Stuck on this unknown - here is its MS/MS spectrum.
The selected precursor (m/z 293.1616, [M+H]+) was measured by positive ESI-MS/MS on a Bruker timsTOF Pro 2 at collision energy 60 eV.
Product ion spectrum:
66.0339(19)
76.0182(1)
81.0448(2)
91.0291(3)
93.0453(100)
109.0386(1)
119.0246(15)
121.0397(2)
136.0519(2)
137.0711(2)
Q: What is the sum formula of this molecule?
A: C14H20N4O3
Q: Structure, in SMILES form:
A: CC1(C)CC(NC(=O)Nc2ccc(C(N)=O)nc2)CCO1
